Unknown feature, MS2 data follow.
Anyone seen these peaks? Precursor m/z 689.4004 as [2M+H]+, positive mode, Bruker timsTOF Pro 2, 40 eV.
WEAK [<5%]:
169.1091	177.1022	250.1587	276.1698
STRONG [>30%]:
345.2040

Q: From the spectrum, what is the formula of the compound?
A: C17H24N6O2
Q: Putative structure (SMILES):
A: COC1CC(c2ncn[nH]2)N(C(=O)c2cc(C3CCCCC3)n[nH]2)C1
